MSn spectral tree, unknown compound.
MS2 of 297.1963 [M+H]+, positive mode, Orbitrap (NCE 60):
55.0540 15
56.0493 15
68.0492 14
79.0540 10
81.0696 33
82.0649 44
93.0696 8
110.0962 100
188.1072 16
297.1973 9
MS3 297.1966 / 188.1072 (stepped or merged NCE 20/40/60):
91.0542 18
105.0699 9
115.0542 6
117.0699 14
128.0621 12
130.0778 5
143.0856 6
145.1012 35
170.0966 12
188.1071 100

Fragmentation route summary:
C19H25N2O+, minus C7H11N gives C12H14NO+
1. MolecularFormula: C19H24N2O
2. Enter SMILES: O=C1c2cccc3c2C(CCC3)CN1C1CN2CCC1CC2
3. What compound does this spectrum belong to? Palonosetron
